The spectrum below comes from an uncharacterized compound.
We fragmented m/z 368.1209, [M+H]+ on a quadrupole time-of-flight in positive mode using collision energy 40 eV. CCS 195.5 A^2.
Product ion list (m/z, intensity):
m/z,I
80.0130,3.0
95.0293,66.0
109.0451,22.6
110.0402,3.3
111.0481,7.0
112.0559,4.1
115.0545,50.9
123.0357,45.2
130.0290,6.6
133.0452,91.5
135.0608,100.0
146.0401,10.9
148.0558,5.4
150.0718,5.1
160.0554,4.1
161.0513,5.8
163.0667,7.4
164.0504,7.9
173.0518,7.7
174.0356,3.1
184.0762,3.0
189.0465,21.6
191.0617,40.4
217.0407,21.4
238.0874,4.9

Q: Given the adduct [M+H]+, what is the neutral mass? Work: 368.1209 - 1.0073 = 367.1136 Da.
Mass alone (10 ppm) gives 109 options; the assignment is C20H15F2N3O2, error +1.1 ppm, RDBE 14.
Given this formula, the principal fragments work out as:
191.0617 C10H8FN2O+, loss of C10H8FNO
135.0608 C9H8F+, loss of C11H8FN3O2
133.0452 C9H6F+, loss of C11H10FN3O2
115.0545 C9H7+, loss of C11H9F2N3O2
95.0293 C6H4F+, loss of C14H12FN3O2
Annotation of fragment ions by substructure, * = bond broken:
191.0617 *c1ccc(=O)n(-c2ccc(F)cc2)n1
135.0608 *C1CC1c1cccc(F)c1
133.0452 *C1CC1c1cccc(F)c1
115.0545 *c1cccc(C2CC2*)c1
Record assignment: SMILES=O=C(NC1CC1c1cccc(F)c1)c1ccc(=O)n(-c2ccc(F)cc2)n1; formula=C20H15F2N3O2
